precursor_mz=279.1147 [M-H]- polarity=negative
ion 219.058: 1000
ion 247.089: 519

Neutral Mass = 280.1223
Formula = C14H17FN2O3
Smiles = COC(=O)N1CCCC1C(=O)Nc1ccc(F)cc1C
Name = methyl 2-[(4-fluoro-2-methylphenyl)carbamoyl]pyrrolidine-1-carboxylate
Instrument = Bruker timsTOF Pro 2
Collision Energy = 20 eV
Ccs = 162.7
